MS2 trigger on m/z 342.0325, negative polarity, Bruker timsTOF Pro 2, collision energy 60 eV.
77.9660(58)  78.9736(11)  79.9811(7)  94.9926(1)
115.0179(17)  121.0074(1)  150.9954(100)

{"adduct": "[M-H]-", "candidate_formulas": "C13H14ClN3O4S (+1.2 ppm), C15H5N9S (+2.7 ppm), C8H9ClF3N7O3 (-2.8 ppm), C11H10F5N3O2S (-4.7 ppm), C15H12ClF2NO4 (-7.3 ppm); 113 CHNOPSFCl formulas within 10 ppm", "formula": "C13H14ClN3O4S", "smiles": "NS(=O)(=O)N1CCN(C(=O)c2cc3cc(Cl)ccc3o2)CC1", "name": "4-(5-chloro-1-benzofuran-2-carbonyl)piperazine-1-sulfonamide"}
